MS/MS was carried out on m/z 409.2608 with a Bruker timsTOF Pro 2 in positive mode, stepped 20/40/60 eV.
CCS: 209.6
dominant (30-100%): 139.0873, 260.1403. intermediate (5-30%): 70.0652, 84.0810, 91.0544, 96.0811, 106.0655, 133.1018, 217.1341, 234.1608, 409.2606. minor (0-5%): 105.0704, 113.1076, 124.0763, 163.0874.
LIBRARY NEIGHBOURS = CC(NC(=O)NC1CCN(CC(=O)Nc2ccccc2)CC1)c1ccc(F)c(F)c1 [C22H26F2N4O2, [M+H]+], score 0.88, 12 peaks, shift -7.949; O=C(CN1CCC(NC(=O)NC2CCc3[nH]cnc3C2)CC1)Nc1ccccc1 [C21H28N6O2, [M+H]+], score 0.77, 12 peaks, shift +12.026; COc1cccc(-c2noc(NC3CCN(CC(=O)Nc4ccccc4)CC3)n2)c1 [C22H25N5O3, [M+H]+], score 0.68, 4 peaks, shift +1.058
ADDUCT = [M+H]+
FORMULA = C24H32N4O2
SMILES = CC(C)C(NC(=O)NC1CCN(CC(=O)Nc2ccccc2)CC1)c1ccccc1
